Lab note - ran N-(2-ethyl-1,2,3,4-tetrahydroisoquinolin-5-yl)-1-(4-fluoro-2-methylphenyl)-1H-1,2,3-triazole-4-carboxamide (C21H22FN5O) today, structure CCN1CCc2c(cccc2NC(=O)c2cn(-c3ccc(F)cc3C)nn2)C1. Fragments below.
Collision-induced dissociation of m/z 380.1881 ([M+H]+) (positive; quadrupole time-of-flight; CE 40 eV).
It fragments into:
**DOMINANT (30-100%)** 132.081 148.056 176.051 187.124 203.118
**INTERMEDIATE (5-30%)** 120.081 130.066 135.049 150.072 160.076 279.130 295.125
